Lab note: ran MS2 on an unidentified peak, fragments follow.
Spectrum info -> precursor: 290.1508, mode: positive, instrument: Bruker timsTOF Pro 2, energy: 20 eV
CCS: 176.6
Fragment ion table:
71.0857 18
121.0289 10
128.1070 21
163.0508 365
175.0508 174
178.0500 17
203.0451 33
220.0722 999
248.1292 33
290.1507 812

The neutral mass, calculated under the [M+H]+ assumption, is 290.1508 - 1.0073 = 289.1435 Da.
Candidate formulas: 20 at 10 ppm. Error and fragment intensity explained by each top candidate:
C8H19N9OS +0.7 ppm, 96%
C15H19N3O3 +3.1 ppm, 100%
C11H23F3NO2P +5.8 ppm, 96%
C10H20ClN7O +6.0 ppm, 100%
Tie-break: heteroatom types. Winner C15H19N3O3 (+3.1 ppm, RDBE 8); runner-up C10H20ClN7O needs more element kinds.
Explaining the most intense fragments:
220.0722 C10H10N3O3+, loss of C5H10
203.0451 C10H7N2O3+, loss of C5H13N
175.0508 C9H7N2O2+, loss of C6H13NO
163.0508 C8H7N2O2+, loss of C7H13NO
Cleavage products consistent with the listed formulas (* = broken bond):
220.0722 *NC(=O)COc1ccc(-c2nnco2)cc1
203.0451 *C(=O)COc1ccc(-c2nnco2)cc1
175.0508 *COc1ccc(-c2nnco2)cc1
163.0508 *Oc1ccc(-c2nnco2)cc1
We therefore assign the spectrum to n1coc(-c2ccc(OCC(=O)NC(C)C(C)C)cc2)n1, a compound of formula C15H19N3O3.
